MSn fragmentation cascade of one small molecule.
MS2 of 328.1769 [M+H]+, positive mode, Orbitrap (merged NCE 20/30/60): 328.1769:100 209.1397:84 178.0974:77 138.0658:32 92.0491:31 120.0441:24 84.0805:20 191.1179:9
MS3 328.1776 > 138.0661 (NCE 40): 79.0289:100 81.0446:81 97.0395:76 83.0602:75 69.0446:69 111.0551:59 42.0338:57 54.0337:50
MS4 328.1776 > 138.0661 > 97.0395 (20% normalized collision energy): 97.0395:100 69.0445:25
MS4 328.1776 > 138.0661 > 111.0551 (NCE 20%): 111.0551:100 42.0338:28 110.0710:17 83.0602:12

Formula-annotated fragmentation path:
C17H22N5O2+ -(C11H14N2O)-> C6H8N3O+ -(C2H3N)-> C4H5N2O+
C17H22N5O2+ -(C11H14N2O)-> C6H8N3O+ -(CHN)-> C5H7N2O+
Give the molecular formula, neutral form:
C17H21N5O2
Structure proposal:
COc1nccnc1N1CCC(N(C)C(=O)Cc2cccnc2)C1
